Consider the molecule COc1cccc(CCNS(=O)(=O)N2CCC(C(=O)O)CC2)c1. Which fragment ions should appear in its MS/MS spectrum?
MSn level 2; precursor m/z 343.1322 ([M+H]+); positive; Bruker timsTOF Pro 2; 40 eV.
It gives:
**> 30 %** 105.0706 [C8H9+] 135.0811 [C9H11O+]
**5–30 %** 79.0549 [C6H7+] 84.0815 [C5H10N+] 103.0548 [C8H7+] 112.0764 [C6H10NO+] 120.0578 [C8H8O+] 164.0385 [C5H10NO3S+]
CCS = 168.2
